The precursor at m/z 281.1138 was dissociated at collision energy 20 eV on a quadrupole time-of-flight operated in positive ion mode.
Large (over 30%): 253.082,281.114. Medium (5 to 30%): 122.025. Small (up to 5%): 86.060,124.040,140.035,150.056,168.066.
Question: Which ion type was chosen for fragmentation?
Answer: [M+H]+
Question: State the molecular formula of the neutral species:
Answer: C13H16N2O5
Question: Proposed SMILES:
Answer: CCOc1ccc(C(=O)N2CCOCC2C(=O)O)cn1
